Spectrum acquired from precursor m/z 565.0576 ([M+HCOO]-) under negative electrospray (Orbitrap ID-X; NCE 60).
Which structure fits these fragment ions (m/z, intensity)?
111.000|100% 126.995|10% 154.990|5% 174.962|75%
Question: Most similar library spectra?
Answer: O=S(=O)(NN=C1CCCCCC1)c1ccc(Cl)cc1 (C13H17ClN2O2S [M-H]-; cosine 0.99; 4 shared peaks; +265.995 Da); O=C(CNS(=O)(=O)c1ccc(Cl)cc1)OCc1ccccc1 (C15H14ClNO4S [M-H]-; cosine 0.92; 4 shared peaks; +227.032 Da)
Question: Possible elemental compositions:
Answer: C20H17ClF4N4O4S (-0.2 ppm), C12H24ClF2N4O10PS (-2.6 ppm), C23H10F2N6O7 (+2.9 ppm); 340 CHNOPSFCl formulas within 5 ppm
Question: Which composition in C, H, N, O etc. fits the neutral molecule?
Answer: C20H17ClF4N4O4S
Question: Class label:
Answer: Organoheterocyclic compounds > Azoles > Oxadiazoles
Question: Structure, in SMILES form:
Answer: NC(=O)C(CCC(F)(F)F)N(Cc1ccc(-c2ncon2)cc1F)S(=O)(=O)c1ccc(Cl)cc1
Question: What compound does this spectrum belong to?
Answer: Avagacestat
